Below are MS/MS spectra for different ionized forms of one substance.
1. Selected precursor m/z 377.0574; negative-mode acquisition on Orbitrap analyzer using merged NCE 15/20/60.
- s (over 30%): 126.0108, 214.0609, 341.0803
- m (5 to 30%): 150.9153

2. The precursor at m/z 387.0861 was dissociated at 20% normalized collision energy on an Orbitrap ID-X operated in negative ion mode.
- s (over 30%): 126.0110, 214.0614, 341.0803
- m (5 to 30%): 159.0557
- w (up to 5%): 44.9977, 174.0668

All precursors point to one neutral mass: 342.0880 from 377.0574 as [M+Cl]-; 342.0879 from 387.0861 as [M+HCOO]-.
formula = C17H15ClN4O2
fragments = from the [M+HCOO]- precursor, 341.0803 C17H14ClN4O2-, 214.0614 C11H8N3O2-, 159.0557 C9H7N2O-, 126.0110 C6H5ClN-
smiles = Cn1nc(CNC(=O)Nc2ccccc2Cl)c2ccccc2c1=O
